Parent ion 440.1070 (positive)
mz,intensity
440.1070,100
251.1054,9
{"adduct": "[M+H]+", "neutral_mass": "439.1002", "formula": "C22H18FN3O4S", "precursor_ion": "C22H19FN3O4S+", "groups": "methoxy, aniline nitrogen, sulfonamide, benzene ring, pyrimidine, aryl fluoride", "smiles": "COc1ccc(S(=O)(=O)Nc2ccc(-n3c(C)nc4ccccc4c3=O)cc2)cc1F", "instrument": "Orbitrap ID-X", "collision_energy": "20% (normalized)"}
